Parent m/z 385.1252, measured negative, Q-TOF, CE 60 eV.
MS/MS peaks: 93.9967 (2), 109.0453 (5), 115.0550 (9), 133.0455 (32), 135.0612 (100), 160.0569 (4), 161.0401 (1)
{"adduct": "[M+HCOO]-", "formula": "C16H21FN2O3S", "smiles": "CS(=O)(=O)N1CCCC(NC(=O)CC=Cc2cccc(F)c2)C1", "name": "4-(3-fluorophenyl)-N-(1-methanesulfonylpiperidin-3-yl)but-3-enamide"}
